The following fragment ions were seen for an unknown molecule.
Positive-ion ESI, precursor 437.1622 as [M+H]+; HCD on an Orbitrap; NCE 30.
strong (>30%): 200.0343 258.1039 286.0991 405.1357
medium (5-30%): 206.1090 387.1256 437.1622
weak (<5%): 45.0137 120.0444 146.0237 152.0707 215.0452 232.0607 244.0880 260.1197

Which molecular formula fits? C23H21FN4O4
Any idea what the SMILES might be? CCc1c(-c2ccc(F)cc2)nn2c1NC(=O)C2CC(=O)Nc1ccccc1C(=O)OC
